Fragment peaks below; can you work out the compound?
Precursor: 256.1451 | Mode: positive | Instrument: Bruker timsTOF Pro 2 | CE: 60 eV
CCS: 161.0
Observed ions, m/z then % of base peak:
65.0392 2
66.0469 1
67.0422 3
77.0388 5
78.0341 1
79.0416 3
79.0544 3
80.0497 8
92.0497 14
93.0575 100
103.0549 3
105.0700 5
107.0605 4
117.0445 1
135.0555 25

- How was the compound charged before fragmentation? [M+H]+
- Give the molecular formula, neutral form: C15H17N3O
- Output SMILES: Cc1ccccc1CNC(=O)NCc1cccnc1
- What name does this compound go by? 3-[(2-methylphenyl)methyl]-1-[(pyridin-3-yl)methyl]urea
